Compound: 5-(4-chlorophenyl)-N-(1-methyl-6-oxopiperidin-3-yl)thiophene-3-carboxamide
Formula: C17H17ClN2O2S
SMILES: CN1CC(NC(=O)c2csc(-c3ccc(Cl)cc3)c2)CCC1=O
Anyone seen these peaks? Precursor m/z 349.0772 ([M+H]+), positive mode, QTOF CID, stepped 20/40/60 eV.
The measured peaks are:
M/Z        Intensity  label
149.0163   52
158.0192   6          C10H6S+
192.9881   6          C10H6ClS+
220.9833   100        C11H6ClOS+
318.0355   9          C16H13ClNO2S+
331.0680   2          C17H16ClN2OS+
349.0777   29         C17H18ClN2O2S+
Collision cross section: 190.5
